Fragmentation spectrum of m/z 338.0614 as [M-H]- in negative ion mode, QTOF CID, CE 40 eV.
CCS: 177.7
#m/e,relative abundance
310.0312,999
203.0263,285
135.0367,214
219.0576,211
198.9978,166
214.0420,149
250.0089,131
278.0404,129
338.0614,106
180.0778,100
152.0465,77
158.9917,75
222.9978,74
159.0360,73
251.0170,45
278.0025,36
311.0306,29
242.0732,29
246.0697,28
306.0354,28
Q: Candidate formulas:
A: C14H14FN3O4S (-0.7 ppm), C9H21Cl2FN3O3P (+1.5 ppm), C14H11F2N3O5 (+5.9 ppm), C10H16ClFN5O3P (+6.9 ppm), C22H13NOS (-9.2 ppm); 94 CHNOPSFCl formulas within 10 ppm
Q: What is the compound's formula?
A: C14H14FN3O4S
Q: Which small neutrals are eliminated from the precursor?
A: C2H4 (ethylene) to 310.0312
Q: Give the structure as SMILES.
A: COC(=O)c1c(NS(=O)(=O)c2cccc(F)c2)nc2n1CCC2
